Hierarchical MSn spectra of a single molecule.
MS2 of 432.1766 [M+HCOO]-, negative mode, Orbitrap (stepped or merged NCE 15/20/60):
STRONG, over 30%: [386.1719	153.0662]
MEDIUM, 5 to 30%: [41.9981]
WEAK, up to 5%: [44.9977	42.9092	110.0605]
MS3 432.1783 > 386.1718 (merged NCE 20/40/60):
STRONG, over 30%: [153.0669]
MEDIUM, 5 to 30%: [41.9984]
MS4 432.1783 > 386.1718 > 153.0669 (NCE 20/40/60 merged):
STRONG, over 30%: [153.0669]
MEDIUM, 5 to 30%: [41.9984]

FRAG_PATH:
C21H26N3O7- -(CH2O2)-> C20H24N3O5- -(C13H15NO3)-> C7H9N2O2-
1. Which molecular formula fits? C20H25N3O5
2. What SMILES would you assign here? O=C(CCN1C(=O)NC2(CCCC2)C1=O)NCCc1ccc2c(c1)OCCO2
